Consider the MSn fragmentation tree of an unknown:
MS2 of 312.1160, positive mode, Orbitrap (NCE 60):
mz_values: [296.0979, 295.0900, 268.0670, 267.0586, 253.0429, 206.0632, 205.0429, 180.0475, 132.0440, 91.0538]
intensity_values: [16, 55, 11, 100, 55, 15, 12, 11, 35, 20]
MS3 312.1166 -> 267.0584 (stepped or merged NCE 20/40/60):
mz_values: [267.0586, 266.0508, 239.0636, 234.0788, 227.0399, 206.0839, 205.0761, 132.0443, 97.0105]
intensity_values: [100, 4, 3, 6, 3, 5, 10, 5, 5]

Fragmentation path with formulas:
C17H18N3OS+ -(C2H7N)-> C15H11N2OS+
1. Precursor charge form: [M+H]+
2. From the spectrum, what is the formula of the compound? C17H17N3OS
3. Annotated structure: s1c2c(c3c(=O)n(N)c(Cc4ccccc4)nc13)CCCC2
